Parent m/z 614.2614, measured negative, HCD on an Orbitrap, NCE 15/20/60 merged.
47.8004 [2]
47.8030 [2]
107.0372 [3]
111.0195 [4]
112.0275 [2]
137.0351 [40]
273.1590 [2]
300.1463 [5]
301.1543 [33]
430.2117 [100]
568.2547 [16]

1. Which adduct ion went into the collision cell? [M+HCOO]-
2. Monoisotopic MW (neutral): 569.2638
3. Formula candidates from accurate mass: C32H35N5O5 (-1.1 ppm), C24H42ClF2N5O4S (+3.1 ppm), C35H34F3N3O (-3.9 ppm); 185 CHNOPSFCl formulas within 5 ppm
4. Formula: C32H35N5O5
5. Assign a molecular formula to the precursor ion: C33H36N5O7-
6. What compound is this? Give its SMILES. COc1ccc(C2(CNC(=O)C(Cc3c[nH]c4ccccc34)NC(=O)Nc3ccc([N+](=O)[O-])cc3)CCCCC2)cc1
7. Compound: ML-18
